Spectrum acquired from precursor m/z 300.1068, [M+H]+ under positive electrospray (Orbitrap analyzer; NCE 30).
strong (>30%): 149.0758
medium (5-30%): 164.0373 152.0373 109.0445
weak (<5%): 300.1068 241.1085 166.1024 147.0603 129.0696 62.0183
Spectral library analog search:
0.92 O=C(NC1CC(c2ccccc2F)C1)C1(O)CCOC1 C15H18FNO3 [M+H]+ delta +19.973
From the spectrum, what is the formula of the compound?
C14H18FNO3S
What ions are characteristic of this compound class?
109.0445 = fluorobenzyl
What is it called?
2-(ethanesulfonyl)-1-[2-(3-fluorophenyl)pyrrolidin-1-yl]ethan-1-one
Enter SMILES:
CCS(=O)(=O)CC(=O)N1CCCC1c1cccc(F)c1
